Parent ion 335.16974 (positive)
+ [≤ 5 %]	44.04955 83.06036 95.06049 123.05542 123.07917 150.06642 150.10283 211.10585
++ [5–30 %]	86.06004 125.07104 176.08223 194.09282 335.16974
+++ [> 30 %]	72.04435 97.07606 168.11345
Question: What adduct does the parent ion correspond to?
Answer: [M+H]+
Question: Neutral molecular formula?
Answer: C14H21F3N4O2
Question: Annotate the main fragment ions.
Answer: 168.11345 C8H14N3O+, 125.07104 C6H9N2O+, 97.07606 C5H9N2+, 86.06004 C4H8NO+, 72.04435 C3H6NO+
Question: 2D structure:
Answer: Cn1nccc1C1CN(C(=O)NC(C(C)C)C(F)(F)F)CCO1
Question: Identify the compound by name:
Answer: 2-(1-methyl-1H-pyrazol-5-yl)-N-[(2S)-1,1,1-trifluoro-3-methylbutan-2-yl]morpholine-4-carboxamide
Question: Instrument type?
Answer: Orbitrap ID-X
Question: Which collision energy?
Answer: NCE 30%
